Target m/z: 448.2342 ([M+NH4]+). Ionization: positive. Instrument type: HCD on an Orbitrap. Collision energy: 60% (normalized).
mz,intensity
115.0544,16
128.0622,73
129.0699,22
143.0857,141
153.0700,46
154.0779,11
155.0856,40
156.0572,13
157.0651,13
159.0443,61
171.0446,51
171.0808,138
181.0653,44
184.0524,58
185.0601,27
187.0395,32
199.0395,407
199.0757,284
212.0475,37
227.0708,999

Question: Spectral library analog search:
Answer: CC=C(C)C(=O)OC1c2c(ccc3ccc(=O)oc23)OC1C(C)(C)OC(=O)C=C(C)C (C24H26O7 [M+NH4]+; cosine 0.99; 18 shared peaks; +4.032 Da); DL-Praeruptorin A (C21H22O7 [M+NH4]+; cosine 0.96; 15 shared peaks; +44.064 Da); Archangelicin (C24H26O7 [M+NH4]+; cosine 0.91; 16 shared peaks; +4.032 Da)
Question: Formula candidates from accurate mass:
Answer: C17H36ClFN4OS2 (+0.2 ppm), C18H32F2O9 (-2.5 ppm), C15H32FN4O7P (+2.6 ppm), C24H30O7 (+2.8 ppm), C22H33ClF2N2S (-4.0 ppm); 69 CHNOPSFCl formulas within 5 ppm
Question: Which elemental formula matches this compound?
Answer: C24H30O7
Question: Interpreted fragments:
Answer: 227.0708 C14H11O3+; 199.0757 C13H11O2+; 199.0395 C12H7O3+; 171.0808 C12H11O+; 159.0443 C10H7O2+
Question: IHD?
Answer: 10
Question: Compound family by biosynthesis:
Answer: Shikimates and Phenylpropanoids / Coumarins / Furocoumarins
Question: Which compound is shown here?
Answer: Athamantin
Question: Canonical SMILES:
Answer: CC(C)CC(=O)OC1c2c(ccc3ccc(=O)oc23)OC1C(C)(C)OC(=O)CC(C)C
